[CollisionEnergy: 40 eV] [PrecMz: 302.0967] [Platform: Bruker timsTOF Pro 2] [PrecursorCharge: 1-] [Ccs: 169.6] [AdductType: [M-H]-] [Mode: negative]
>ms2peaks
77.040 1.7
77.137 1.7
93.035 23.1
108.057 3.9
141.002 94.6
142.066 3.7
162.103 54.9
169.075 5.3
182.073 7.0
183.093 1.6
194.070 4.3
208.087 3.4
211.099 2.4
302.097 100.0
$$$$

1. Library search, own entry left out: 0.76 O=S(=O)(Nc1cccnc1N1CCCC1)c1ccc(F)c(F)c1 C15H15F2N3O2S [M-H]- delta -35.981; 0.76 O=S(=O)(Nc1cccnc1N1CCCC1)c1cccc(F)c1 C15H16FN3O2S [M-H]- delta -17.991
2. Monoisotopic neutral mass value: 303.1041
3. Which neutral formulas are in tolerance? C15H17N3O2S (-0.6 ppm), C12H21ClF3NS (+1.5 ppm), C20H14FNO (-6.5 ppm), C9H19F2N3O4S (-8.1 ppm), C10H15ClFN7O (+9.6 ppm); 44 CHNOPSFCl formulas within 10 ppm
4. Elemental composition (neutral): C15H17N3O2S
5. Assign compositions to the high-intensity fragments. 162.103 C9H12N3-; 141.002 C6H5O2S-; 108.057 C5H6N3-
6. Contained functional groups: sulfonamide; benzene ring; pyridine; pyrrolidine
7. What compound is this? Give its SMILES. O=S(=O)(Nc1cccnc1N1CCCC1)c1ccccc1
